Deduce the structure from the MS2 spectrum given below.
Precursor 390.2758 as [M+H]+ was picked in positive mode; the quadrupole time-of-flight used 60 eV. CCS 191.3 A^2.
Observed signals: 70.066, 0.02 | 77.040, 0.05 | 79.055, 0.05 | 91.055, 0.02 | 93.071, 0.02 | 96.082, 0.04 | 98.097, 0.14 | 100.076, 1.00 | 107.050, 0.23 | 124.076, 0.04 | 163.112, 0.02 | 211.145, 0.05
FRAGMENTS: 107.050 C7H7O+, 100.076 C5H10NO+, 98.097 C6H12N+
FORMULA: C22H35N3O3
RDBE: 7
SMILES: CC(C)COc1cccc(CNC(=O)N2CCCC(CN3CCOCC3)C2)c1
